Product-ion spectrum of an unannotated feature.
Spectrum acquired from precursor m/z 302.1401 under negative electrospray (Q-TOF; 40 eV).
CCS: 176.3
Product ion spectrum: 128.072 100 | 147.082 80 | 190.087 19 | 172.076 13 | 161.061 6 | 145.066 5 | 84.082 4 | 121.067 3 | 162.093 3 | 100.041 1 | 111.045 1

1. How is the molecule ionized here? [M-H]-
2. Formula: C17H21NO4
3. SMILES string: Cc1cc2c(cc1C)C(C(=O)NC1(CC(=O)O)CCC1)CO2
4. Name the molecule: 2-[1-(5,6-dimethyl-2,3-dihydro-1-benzofuran-3-amido)cyclobutyl]acetic acid
